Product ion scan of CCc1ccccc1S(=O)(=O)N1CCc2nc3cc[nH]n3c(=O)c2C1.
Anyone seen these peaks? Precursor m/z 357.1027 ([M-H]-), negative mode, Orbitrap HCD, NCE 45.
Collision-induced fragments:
HIGH | 160.0518
MID | 187.0629, 169.0331
